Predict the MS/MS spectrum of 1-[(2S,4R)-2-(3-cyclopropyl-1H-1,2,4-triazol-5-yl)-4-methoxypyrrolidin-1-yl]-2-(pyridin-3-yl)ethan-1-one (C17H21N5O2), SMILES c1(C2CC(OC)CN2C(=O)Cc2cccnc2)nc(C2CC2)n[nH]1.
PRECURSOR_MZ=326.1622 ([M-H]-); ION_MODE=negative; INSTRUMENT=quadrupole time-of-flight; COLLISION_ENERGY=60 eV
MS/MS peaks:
108.0576:78 [C5H6N3-],108.0624:27,118.0296:36 [C7H4NO-],122.0703:34,133.0521:999 [C6H5N4-],134.0714:48 [C7H8N3-],147.0808:35,148.0875:230 [C8H10N3-],173.0835:256 [C9H9N4-],175.0987:306 [C9H11N4-],
207.1230:104
